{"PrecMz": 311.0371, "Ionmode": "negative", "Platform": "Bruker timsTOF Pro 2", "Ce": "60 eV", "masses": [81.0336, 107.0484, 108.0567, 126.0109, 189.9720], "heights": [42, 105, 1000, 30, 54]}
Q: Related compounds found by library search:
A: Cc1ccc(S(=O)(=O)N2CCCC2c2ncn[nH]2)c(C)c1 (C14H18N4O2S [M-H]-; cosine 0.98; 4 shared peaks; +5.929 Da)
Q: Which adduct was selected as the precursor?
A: [M-H]-
Q: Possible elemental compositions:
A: C12H13ClN4O2S (-1.3 ppm), C11H10FN4O4P (+6.4 ppm), C10H18ClN2O3PS (-6.6 ppm), C17H10ClFN2O (-7.0 ppm); 85 CHNOPSFCl formulas within 10 ppm
Q: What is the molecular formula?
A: C12H13ClN4O2S
Q: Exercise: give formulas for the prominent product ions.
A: 189.9720 C6H5ClNO2S-; 108.0567 C5H6N3-
Q: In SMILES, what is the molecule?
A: O=S(=O)(c1cccc(Cl)c1)N1CCCC1c1nc[nH]n1
